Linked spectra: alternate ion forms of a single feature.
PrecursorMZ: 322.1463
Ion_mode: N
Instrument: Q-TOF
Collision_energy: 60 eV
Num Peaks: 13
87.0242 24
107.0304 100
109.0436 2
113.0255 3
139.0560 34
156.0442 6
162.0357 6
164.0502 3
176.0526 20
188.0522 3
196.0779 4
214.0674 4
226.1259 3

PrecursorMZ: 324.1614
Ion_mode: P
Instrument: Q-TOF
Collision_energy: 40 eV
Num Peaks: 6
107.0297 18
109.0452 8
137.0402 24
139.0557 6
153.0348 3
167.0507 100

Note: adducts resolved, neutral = 323.1536 from 322.1463 as [M-H]-; 323.1541 from 324.1614 as [M+H]+.
{"formula": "C17H22FNO4", "fragments": "from the [M-H]- precursor, 176.0526 C10H7FNO-; 156.0442 C10H6NO-; 139.0560 C8H8FO-; 107.0304 C7H4F-; 87.0242 C7H3-", "smiles": "COCc1cc(C(=O)N2CCCC(CCC(=O)O)C2)ccc1F"}
